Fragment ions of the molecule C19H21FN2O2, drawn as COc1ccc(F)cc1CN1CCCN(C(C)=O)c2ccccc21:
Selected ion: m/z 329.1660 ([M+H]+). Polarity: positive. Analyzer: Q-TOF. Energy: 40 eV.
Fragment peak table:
109.045;100 [C7H6F+],
139.056;76 [C8H8FO+],
259.125;35 [C15H16FN2O+],
111.061;15 [C7H8F+],
148.100;15 [C9H12N2+],
287.156;10 [C17H20FN2O+],
83.030;6 [C5H4F+],
119.061;4 [C7H7N2+],
257.109;3 [C15H14FN2O+],
147.092;3 [C9H11N2+],
286.148;3 [C17H19FN2O+],
137.052;3
Ion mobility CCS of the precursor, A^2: 170.8
